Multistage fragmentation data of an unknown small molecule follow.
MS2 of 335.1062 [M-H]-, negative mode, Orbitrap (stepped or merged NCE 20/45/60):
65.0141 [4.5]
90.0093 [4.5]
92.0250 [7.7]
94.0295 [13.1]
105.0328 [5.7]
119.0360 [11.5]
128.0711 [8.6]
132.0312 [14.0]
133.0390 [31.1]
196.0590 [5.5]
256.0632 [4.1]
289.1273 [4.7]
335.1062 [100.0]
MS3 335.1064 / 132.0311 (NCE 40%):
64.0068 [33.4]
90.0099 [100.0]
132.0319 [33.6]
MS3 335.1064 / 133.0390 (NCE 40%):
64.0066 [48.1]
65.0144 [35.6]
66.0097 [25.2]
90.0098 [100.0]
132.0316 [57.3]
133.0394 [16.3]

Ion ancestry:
C17H12FN6O-, minus C12H10FNO gives C5H2N5-
C17H12FN6O-, minus C12H9FNO gives C5H3N5-
Write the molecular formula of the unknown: C17H13FN6O. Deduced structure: Fc1cc(CNc2ncnc3[nH]ncc23)ccc1Oc1cccnc1.
